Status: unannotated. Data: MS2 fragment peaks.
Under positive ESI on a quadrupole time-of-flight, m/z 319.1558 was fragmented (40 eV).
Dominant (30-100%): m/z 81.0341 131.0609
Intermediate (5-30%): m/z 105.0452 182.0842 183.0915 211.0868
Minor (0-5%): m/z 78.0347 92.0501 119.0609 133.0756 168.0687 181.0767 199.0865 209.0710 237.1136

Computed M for [M+H]+: 319.1558 - 1.0073 = 318.1485
Candidates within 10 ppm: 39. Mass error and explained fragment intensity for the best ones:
C19H18N4O +1.5 ppm, 100%
C16H19FN4O2 -2.1 ppm, 99%
C9H16F2N10O +2.7 ppm, 100%
C17H23N2O2P -3.7 ppm, 100%
Parsimony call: C19H18N4O (+1.5 ppm, RDBE 13) beats C9H16F2N10O, which covers the fragments equally but needs more heteroatom kinds.
Can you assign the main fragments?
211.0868 C13H11N2O+, loss of C6H8N2
183.0915 C12H11N2+, loss of C7H8N2O
182.0842 C12H10N2+, loss of C7H9N2O
131.0609 C8H7N2+, loss of C11H12N2O
105.0452 C6H5N2+, loss of C13H14N2O
92.0501 C6H6N+, loss of C13H13N3O
81.0341 C5H5O+, loss of C14H14N4
78.0347 C5H4N+, loss of C14H15N3O
For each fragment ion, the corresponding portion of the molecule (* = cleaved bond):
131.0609 *Cc1cn2ccccc2n1
105.0452 *N(*)Cc1cccnc1
92.0501 *Cc1cccnc1
81.0341 *Cc1ccco1
Match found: C19H18N4O / c1cncc(CN(Cc2cn3ccccc3n2)Cc2ccco2)c1
